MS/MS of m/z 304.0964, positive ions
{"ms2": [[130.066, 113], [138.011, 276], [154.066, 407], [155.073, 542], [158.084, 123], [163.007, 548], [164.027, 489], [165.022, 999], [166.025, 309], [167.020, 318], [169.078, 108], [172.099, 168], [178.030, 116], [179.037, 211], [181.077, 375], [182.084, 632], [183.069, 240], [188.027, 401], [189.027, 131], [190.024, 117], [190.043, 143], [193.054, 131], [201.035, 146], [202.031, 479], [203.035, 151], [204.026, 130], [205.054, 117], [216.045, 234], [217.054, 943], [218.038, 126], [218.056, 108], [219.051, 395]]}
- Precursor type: [M+H]+
- Predicted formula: C14H14ClN5O
- Composition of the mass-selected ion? C14H15ClN5O+
- What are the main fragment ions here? 217.054 C12H10ClN2+, 182.084 C12H10N2+, 165.022 C8H6ClN2+
- Putative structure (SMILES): N#Cc1ccc(Cl)cc1N1CCC(O)(Cn2ccnn2)C1
- Instrument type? Bruker timsTOF Pro 2
- Energy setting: 40 eV
- Collision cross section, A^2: 167.4
